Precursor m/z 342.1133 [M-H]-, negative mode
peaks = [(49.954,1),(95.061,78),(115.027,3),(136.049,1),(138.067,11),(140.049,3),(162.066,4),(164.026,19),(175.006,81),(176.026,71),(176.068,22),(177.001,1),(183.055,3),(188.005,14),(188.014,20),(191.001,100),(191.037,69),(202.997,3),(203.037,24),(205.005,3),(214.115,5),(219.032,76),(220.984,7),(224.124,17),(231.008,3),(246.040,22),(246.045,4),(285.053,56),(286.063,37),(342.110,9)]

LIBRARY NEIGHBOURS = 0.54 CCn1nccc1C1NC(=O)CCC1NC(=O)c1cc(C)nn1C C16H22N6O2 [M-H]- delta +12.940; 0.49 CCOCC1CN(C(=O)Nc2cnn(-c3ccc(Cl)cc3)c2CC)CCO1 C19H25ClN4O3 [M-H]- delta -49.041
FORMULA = C17H18ClN5O
SMILES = CCc1c(NC(=O)c2cc(C)nn2C)cnn1-c1cccc(Cl)c1
INSTRUMENT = Bruker timsTOF Pro 2
COLLISION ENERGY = 40 eV
CCS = 200.9
